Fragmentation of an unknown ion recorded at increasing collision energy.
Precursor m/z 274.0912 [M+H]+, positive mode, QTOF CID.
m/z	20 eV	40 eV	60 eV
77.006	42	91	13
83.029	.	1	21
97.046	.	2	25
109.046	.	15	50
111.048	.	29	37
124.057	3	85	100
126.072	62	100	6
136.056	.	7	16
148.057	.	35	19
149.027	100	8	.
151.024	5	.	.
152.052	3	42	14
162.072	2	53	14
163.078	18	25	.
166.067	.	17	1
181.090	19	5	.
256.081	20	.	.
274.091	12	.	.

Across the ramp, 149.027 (C5H9O3S+) is the base peak at the low end and 124.057 (C7H7FN+) at the high end.
Q: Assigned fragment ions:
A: 256.081 C12H15FNO2S+; 166.067 C9H9FNO+; 162.072 C10H9FN+; 152.052 C8H7FNO+; 149.027 C5H9O3S+; 148.057 C9H7FN+; 136.056 C8H7FN+; 126.072 C7H9FN+
Q: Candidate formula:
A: C12H16FNO3S
Q: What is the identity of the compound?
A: 2-(ethanesulfonyl)-N-(5-fluoro-2-methylphenyl)propanamide
Q: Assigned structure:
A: CCS(=O)(=O)C(C)C(=O)Nc1cc(F)ccc1C
